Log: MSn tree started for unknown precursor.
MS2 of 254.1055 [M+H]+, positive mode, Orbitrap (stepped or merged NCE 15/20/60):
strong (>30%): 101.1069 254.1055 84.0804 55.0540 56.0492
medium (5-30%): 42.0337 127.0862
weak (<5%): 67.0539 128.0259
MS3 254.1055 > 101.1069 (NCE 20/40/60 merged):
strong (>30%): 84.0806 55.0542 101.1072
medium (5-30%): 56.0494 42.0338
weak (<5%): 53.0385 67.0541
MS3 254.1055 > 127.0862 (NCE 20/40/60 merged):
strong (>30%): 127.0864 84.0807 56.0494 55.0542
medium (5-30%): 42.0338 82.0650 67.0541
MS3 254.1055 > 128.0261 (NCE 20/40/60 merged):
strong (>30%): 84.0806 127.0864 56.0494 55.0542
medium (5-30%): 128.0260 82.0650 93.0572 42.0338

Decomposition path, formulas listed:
C12H17ClN3O+ -(C7H4ClNO)-> C5H13N2+
C12H17ClN3O+ -(C6H6ClN)-> C6H11N2O+
C12H17ClN3O+ -(C6H10N2O)-> C6H7ClN+
{"formula": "C12H16ClN3O", "smiles": "O=C(Nc1cccc(Cl)c1)NC1CCNCC1"}
